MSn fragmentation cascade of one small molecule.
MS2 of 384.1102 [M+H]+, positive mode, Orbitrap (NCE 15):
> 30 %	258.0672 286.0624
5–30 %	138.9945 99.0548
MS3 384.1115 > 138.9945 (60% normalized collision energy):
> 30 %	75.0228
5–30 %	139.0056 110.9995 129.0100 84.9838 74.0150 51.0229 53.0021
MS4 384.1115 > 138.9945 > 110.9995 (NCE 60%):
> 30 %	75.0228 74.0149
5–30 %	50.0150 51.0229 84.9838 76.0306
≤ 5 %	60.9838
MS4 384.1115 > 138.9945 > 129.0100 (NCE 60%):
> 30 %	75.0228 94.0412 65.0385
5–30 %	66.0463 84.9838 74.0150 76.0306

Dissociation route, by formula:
C20H19ClN3O3+ -(C13H15N3O2)-> C7H4ClO+ -(CO)-> C6H4Cl+
Q: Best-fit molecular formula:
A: C20H18ClN3O3
Q: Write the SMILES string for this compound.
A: Cc1cc(NC(=O)C(Cc2ccccc2)NC(=O)c2ccccc2Cl)no1
